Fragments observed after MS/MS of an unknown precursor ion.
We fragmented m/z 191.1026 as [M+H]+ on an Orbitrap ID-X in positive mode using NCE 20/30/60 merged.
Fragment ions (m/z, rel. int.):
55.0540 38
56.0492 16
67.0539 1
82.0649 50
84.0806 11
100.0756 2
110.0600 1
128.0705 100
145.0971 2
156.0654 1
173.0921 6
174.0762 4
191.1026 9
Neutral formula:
C7H14N2O4
Compound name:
2,6-Diaminopimelic acid
SMILES:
NC(CCCC(N)C(=O)O)C(=O)O
Dominant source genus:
Streptomyces
